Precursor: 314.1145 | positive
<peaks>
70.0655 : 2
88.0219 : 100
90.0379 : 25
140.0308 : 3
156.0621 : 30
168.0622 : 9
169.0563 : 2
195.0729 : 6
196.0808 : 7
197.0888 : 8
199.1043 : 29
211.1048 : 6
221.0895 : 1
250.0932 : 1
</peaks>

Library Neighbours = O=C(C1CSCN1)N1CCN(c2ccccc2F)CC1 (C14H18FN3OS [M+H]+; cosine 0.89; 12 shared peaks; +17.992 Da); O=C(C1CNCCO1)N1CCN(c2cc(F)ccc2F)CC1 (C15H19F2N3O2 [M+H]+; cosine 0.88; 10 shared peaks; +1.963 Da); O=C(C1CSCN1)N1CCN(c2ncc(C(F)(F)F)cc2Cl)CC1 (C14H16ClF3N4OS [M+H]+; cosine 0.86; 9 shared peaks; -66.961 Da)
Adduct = [M+H]+
Formula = C14H17F2N3OS
Smiles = O=C(C1CSCN1)N1CCN(c2cc(F)ccc2F)CC1
Instrument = Bruker timsTOF Pro 2
Collision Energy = 40 eV
Ccs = 176.8
